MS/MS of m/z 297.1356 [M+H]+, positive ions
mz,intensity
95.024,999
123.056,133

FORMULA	C16H16N4O2
FRAGMENTS	123.056 C6H7N2O+; 95.024 C4H3N2O+
GROUPS	amide; benzene ring; pyrazole
SMILES	CCn1cc(C(=O)Nc2ccc(C)c(-c3ncco3)c2)cn1
INSTRUMENT	Bruker timsTOF Pro 2
COLLISION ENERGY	60 eV
CCS	177.3
